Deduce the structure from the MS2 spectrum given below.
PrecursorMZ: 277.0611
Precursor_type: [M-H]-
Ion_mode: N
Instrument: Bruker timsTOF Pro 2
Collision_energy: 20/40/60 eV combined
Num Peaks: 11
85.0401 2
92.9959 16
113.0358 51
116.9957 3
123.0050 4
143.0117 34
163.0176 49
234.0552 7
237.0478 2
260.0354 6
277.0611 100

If [M-H]- is correct, the neutral compound is 277.0611 + 1.0073 = 278.0684 Da.
Got 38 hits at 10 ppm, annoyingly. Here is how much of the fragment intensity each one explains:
C8H14N4O5S -0.4 ppm, 90%
C11H10F4N2O2 +1.9 ppm, 99%
C10H15ClN2O5 +5.1 ppm, 90%
C9H15N2O6P +5.8 ppm, 90%
Chosen: C11H10F4N2O2. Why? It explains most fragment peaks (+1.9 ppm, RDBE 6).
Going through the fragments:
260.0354 C11H6F4NO2-, loss of ammonia (H3N)
234.0552 C10H8F4NO-, loss of isocyanic acid (CHNO)
163.0176 C7H3F4-, loss of C4H6N2O2
143.0117 C7H2F3-, loss of C4H7FN2O2
113.0358 C4H5N2O2-, loss of C7H4F4
The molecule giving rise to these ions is CC(NC(=O)c1cc(F)cc(C(F)(F)F)c1)C(N)=O (C11H10F4N2O2).
